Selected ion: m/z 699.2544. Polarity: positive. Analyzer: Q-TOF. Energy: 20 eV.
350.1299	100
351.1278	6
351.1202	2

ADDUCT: [2M+H]+
NEUTRAL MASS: 349.1238
FORMULA: C17H17F2N3O3
